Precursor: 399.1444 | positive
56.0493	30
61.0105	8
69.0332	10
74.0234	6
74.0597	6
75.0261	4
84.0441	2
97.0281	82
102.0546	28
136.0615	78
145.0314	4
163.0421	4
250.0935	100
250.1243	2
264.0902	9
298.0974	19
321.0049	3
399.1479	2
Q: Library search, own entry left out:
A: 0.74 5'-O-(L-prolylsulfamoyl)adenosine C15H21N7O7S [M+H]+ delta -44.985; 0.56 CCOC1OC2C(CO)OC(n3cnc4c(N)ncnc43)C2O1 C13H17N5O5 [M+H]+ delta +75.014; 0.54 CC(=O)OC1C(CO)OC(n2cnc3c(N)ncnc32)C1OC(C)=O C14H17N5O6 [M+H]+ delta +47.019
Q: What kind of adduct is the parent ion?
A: [M]+
Q: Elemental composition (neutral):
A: C15H23N6O5S+
Q: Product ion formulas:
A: 298.0974 C11H16N5O3S+, 264.0902 C10H18NO5S+, 250.0935 C10H12N5O3+, 136.0615 C5H6N5+, 102.0546 C4H8NO2+, 97.0281 C5H5O2+, 69.0332 C4H5O+, 56.0493 C3H6N+
Q: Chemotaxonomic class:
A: Nucleosides, nucleotides, and analogues > 5-deoxyribonucleosides > 5-deoxy-5-thionucleosides
Q: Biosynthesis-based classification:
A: Carbohydrates; Nucleosides
Q: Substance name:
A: S-adenosyl-L-methionine
Q: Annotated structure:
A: C[S+](CCC(N)C(=O)O)CC1OC(n2cnc3c(N)ncnc32)C(O)C1O
Q: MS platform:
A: Orbitrap ID-X
Q: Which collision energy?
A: stepped or merged NCE 15/20/60
